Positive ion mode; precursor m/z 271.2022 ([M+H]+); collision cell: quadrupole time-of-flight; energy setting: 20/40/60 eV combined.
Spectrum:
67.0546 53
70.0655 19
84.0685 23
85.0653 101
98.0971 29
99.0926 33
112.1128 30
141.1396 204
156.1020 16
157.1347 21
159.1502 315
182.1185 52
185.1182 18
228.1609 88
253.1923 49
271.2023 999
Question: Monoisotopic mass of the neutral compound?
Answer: 270.1943
Question: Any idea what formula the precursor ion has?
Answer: C14H27N2O3+
Question: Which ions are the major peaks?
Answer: 159.1502 C8H19N2O+, 141.1396 C8H17N2+, 85.0653 C5H9O+
Question: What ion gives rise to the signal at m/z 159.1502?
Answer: C8H19N2O+
Question: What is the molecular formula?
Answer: C14H26N2O3
Question: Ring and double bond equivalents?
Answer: 3
Question: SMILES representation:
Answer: CCC(O)CN1CCN(C(=O)C2CCOCC2)CC1
